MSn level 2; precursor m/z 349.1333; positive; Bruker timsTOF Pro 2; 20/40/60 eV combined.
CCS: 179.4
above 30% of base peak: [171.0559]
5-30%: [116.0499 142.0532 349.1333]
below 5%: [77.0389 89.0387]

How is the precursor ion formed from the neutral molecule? [M+H]+. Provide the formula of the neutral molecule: C16H20N4O3S. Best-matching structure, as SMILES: CCS(=O)(=O)N1CCN(C(=O)c2ccn(-c3ccccc3)n2)CC1.
